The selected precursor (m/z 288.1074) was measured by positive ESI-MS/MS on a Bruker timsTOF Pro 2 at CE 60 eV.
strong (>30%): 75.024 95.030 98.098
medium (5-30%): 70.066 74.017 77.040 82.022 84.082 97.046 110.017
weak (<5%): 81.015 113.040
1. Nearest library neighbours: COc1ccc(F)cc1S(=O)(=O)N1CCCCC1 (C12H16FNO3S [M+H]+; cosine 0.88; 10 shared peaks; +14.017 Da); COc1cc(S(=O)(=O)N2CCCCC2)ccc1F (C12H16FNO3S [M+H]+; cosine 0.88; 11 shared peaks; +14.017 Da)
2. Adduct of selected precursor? [M+H]+
3. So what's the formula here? C13H18FNO3S
4. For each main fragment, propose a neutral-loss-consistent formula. 113.040 C6H6FO+; 110.017 C6H3FO+; 98.098 C6H12N+; 97.046 C6H6F+; 95.030 C6H4F+; 84.082 C5H10N+; 82.022 C5H3F+; 70.066 C4H8N+
5. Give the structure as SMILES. c1cc(F)cc(S(=O)(=O)N2CCCCCC2)c1OC
